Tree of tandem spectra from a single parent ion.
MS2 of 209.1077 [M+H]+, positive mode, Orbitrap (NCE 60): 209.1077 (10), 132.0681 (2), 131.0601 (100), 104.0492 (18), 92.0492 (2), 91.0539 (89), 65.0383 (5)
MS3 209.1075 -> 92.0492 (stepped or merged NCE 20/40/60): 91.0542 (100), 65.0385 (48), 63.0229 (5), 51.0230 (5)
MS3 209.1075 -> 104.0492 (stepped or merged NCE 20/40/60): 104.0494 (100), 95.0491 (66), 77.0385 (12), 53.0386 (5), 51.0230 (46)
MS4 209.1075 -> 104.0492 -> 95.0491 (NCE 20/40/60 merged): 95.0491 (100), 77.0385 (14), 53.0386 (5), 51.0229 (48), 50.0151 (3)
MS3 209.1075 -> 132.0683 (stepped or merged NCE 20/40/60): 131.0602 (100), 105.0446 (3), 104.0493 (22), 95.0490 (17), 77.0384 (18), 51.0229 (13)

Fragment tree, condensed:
C14H13N2+ -(C6H5)-> C8H8N2+
Formula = C14H12N2
Name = Bendazol
Smiles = c1ccc(Cc2nc3ccccc3[nH]2)cc1
Reported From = Illicium verum
